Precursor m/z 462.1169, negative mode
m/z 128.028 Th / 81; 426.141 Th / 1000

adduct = [M+Cl]-
candidate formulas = C19H24F2N3O4P (+0.6 ppm), C21H22FN5O2S (-0.8 ppm), C22H26N3O2PS (-2.0 ppm), C12H25N7O8S (-2.4 ppm), C10H24F3N7O6S (+3.3 ppm); 87 CHNOPSFCl formulas within 5 ppm
formula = C21H22FN5O2S
fragments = 426.141 C21H21FN5O2S-
neutral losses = ClH (hydrogen chloride) to 426.141
groups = tertiary amine, aniline nitrogen, benzene ring, piperazine, furan, thiazole, aryl fluoride
smiles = CCc1nc2sc(C(c3ccco3)N3CCN(c4ccccc4F)CC3)c(O)n2n1
instrument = Orbitrap ID-X
collision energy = NCE 20%
